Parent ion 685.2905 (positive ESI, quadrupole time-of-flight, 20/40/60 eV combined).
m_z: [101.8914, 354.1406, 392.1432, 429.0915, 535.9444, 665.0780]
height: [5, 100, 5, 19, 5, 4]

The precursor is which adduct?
[2M+Na]+
Deduce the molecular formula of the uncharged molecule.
C18H19F2N3O
